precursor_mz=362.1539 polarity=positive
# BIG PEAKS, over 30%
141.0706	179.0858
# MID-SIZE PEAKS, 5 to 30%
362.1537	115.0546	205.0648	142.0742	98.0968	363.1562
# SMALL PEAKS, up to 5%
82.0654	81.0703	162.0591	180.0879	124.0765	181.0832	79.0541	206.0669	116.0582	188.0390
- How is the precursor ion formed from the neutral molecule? [M+H]+
- MolecularFormula: C18H23N3O3S
- Which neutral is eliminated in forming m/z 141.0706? C7H15N3O3S
- how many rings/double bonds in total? 9
- Propose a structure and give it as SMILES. O=C(NCc1ccc2ccccc2c1)N1CCC(CS(N)(=O)=O)CC1
- Which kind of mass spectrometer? Bruker timsTOF Pro 2
- Energy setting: stepped 20/40/60 eV
- CCS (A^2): 186.9
